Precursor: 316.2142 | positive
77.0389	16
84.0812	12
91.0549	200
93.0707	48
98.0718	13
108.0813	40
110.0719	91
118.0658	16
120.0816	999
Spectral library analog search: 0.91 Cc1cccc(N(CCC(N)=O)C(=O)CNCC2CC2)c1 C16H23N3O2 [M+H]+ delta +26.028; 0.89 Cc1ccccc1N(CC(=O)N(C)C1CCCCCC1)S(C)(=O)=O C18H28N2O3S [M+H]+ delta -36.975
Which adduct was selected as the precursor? [M+H]+
exact_mass_neutral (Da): 315.2059
Give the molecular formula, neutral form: C17H25N5O
Interpreted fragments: 120.0816 C8H10N+, 110.0719 C5H8N3+, 91.0549 C7H7+
Write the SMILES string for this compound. CCCN(CC(=O)Nc1ccccc1C)Cc1nnc(C)n1C
Instrument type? Bruker timsTOF Pro 2
Which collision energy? 60 eV
